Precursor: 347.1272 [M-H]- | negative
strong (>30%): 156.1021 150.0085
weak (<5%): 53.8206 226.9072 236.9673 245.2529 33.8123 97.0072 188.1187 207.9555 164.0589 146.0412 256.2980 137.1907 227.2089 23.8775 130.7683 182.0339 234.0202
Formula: C17H21ClN4O2
Fragments: 156.1021 C8H14NO2-
Groups: carboxylic acid; tertiary amine; benzene ring; piperidine; aryl chloride
Smiles: CC1CCC(C(=O)O)C(C)N1Cc1cn(-c2ccc(Cl)cc2)nn1
Instrument: Bruker timsTOF Pro 2
Collision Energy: 40 eV
Ccs: 192.3
